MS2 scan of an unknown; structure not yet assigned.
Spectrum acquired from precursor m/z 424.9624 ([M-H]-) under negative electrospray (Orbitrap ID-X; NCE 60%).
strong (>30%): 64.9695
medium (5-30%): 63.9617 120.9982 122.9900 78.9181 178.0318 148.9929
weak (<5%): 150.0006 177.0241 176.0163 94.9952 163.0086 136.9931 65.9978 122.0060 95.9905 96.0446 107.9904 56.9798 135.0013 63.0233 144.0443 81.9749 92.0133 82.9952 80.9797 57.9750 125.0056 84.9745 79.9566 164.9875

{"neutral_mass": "425.9707", "precursor_ion": "C16H14BrN2O3S2-", "fragments": "120.9982 C6H3NS-; 64.9695 HO2S-; 63.9617 O2S-", "diagnostic_ions": "78.9181 = bromide", "formula": "C16H15BrN2O3S2", "rdbe": "10", "class": "Halobenzenes", "groups": "sulfonamide; benzene ring; thiophene; aryl bromide", "smiles": "s1cc(-c2cc(CC)no2)cc1S(=O)(=O)NCc1ccc(Br)cc1"}
